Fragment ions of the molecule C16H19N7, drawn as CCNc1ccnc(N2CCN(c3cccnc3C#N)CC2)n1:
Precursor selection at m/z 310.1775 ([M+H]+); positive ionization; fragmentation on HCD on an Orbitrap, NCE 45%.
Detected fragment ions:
108.081;3%
122.071;3%
137.082;9%
146.071;5%
163.098;3%
165.113;100%
191.129;8%
310.178;20%
